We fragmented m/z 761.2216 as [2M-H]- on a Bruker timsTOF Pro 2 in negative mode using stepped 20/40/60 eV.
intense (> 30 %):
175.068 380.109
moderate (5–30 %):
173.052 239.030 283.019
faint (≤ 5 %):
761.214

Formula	C17H20FN3O4S
Fragments	380.109 C17H19FN3O4S-; 239.030 C10H8FN2O2S-; 175.068 C10H8FN2-; 173.052 C10H6FN2-
Groups	carboxylic acid; sulfonamide; benzene ring; indole; piperidine; pyrrolidine; aryl fluoride
Smiles	C1CC2CC1N(S(=O)(=O)NC(Cc1c[nH]c3cc(F)ccc13)C(=O)O)C2
